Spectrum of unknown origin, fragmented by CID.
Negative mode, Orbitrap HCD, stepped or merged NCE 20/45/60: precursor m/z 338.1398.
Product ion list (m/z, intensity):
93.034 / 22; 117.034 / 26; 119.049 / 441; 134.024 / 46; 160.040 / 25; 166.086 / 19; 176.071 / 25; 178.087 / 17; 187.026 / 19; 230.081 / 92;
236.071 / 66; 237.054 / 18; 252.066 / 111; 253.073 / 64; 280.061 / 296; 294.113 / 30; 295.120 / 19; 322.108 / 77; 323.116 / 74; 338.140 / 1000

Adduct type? [M-H]-. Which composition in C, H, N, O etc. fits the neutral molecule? C20H21NO4. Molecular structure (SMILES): CCCC(=O)Nc1ccc2c(c1)C(=O)CC(c1ccc(OC)cc1)O2.
